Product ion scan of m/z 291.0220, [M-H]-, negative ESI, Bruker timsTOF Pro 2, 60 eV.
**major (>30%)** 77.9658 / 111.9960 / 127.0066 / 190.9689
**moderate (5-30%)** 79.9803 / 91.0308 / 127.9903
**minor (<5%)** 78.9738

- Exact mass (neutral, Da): 292.0285
- Which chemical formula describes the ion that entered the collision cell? C10H12ClN2O4S-
- Key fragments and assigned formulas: 190.9689 C5H4ClN2O2S-, 111.9960 C5H3ClN-, 77.9658 NO2S-
- m/z 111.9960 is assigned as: C5H3ClN-
- Name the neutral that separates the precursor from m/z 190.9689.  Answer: C5H8O2
- Identify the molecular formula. C10H13ClN2O4S
- double_bond_equivalents: 5
- Key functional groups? carboxylic acid, sulfonamide, pyridine, aryl chloride
- SMILES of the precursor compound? S(=O)(=O)(NC(CCC)C(=O)O)c1cncc(Cl)c1
